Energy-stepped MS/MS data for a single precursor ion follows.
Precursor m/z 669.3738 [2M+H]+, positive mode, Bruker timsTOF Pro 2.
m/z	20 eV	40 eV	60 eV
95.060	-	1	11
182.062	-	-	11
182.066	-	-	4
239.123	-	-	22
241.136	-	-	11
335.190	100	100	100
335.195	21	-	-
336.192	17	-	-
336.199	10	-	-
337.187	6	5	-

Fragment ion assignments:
335.190 C17H27N4OS+; 241.136 C12H21N2OS+; 182.062 C9H12NOS+; 95.060 C5H7N2+
What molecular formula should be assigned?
C17H26N4OS
Name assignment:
2-tert-butyl-4-methyl-N-[(1-methyl-1H-pyrazol-4-yl)methyl]-N-(propan-2-yl)-1,3-thiazole-5-carboxamide
Which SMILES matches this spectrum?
c1c(CN(C(=O)c2sc(C(C)(C)C)nc2C)C(C)C)cnn1C
